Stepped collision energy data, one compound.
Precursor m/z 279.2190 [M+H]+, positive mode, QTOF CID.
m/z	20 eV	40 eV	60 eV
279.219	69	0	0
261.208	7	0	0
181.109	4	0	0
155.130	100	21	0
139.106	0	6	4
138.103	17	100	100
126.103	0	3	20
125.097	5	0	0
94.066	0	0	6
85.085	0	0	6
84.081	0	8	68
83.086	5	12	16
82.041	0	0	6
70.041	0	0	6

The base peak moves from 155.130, C7H15N4+, at the lowest energy to 138.103, C7H12N3+, at the highest.
What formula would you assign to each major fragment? 155.130 C7H15N4+, 138.103 C7H12N3+, 126.103 C6H12N3+, 84.081 C5H10N+, 83.086 C6H11+
Write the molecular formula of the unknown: C15H26N4O
What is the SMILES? n1[nH]c(C(C)(C)C)nc1CNC(=O)CC(C)(C)C1CC1
